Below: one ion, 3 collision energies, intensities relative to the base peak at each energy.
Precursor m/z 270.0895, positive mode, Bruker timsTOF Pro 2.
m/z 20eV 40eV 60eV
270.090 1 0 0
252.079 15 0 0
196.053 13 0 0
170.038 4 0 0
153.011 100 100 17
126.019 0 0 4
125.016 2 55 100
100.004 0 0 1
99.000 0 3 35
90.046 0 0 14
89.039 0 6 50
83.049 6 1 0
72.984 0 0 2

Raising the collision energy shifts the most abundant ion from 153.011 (C8H6ClO+) to 125.016 (C7H6Cl+).
Question: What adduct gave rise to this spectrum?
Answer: [M+H]+
Question: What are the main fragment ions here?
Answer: 252.079 C13H15ClNO2+; 196.053 C10H11ClNO+; 153.011 C8H6ClO+; 125.016 C7H6Cl+; 90.046 C7H6+; 89.039 C7H5+
Question: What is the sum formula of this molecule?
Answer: C13H16ClNO3
Question: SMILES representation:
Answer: Cc1cccc(C(=O)NC(C)C(C)C(=O)O)c1Cl
